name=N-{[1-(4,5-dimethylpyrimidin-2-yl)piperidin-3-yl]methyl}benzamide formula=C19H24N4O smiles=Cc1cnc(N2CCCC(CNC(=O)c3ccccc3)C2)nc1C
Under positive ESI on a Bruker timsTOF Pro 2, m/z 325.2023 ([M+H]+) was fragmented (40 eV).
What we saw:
mz,intensity
77.0391,18
91.0548,2
105.0337,100
118.0656,3
124.0873,4
136.0875,18
150.1028,51
162.1029,3
176.1189,8
190.1343,11
202.1348,6
204.1503,27
325.2030,13
